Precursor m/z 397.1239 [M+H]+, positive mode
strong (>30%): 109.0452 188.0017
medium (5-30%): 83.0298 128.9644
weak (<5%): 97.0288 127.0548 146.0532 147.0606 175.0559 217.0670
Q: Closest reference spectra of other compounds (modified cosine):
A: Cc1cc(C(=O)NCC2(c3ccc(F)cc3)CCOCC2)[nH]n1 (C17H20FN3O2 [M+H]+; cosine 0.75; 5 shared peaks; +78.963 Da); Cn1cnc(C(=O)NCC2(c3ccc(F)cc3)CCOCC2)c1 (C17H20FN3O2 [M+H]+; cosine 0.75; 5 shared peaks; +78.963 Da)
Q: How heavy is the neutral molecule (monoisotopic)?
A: 396.1155
Q: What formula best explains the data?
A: C18H21FN2O5S
Q: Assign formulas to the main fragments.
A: 188.0017 C6H6NO4S+; 175.0559 C11H8FO+; 147.0606 C10H8F+; 146.0532 C10H7F+; 128.9644 C4HO3S+; 109.0452 C7H6F+
Q: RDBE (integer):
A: 9
Q: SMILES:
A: c1(C)oc(S(N)(=O)=O)cc1C(=O)N(Cc1cccc(F)c1)CC1CCCO1
Q: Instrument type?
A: Bruker timsTOF Pro 2
Q: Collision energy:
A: 60 eV
Q: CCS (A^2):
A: 195.1
